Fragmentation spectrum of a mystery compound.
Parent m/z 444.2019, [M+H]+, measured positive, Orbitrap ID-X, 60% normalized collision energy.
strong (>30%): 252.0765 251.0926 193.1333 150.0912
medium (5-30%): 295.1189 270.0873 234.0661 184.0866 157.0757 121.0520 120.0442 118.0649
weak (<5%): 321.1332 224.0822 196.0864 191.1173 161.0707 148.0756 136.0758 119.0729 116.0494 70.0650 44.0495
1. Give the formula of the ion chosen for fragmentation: C25H26N5O3+
2. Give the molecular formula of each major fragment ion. 295.1189 C16H15N4O2+, 252.0765 C14H10N3O2+, 251.0926 C14H11N4O+, 193.1333 C11H17N2O+, 150.0912 C9H12NO+
3. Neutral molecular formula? C25H25N5O3
4. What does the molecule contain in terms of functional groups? amide, methoxy, aniline nitrogen, benzene ring, pyridine, piperazine, pyrazole
5. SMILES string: COc1ccccc1N1CCN(C(=O)c2c[nH]c3c(c(C)nn3-c3ccccc3)c2=O)CC1
